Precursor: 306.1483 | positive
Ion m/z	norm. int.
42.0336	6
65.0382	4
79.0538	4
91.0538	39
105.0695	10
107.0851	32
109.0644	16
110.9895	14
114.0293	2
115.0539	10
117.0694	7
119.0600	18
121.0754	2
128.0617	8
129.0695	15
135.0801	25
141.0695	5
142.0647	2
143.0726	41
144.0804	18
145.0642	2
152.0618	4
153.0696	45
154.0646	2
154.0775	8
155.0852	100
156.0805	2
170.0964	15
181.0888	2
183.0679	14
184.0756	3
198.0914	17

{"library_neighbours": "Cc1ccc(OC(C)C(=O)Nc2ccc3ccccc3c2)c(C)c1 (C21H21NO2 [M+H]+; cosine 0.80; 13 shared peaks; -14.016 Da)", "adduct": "[M+H]+", "candidate_formulas": "C12H23N3O4S (+0.3 ppm), C15H20ClN5 (+1.0 ppm), C12H20F5NO2 (-1.3 ppm), C20H19NO2 (-1.8 ppm), C7H18F3N7O3 (-4.3 ppm); 14 CHNOPSFCl formulas within 5 ppm", "formula": "C20H19NO2", "smiles": "Cc1ccc(OC(C)C(=O)Nc2cccc3ccccc23)cc1", "name": "2-(4-methylphenoxy)-N-(1-naphthyl)propanamide", "instrument": "Orbitrap ID-X", "collision_energy": "NCE 60%"}
